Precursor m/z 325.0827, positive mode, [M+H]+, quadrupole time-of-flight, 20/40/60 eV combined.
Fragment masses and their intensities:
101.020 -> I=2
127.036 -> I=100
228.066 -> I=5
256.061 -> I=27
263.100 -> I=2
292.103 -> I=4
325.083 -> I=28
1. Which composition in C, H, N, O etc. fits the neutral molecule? C15H14F2N2O2S
2. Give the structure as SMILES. O=C1C(Sc2ncco2)CCCN1Cc1ccc(F)cc1F
3. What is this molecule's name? 1-[(2,4-difluorophenyl)methyl]-3-(1,3-oxazol-2-ylsulfanyl)piperidin-2-one
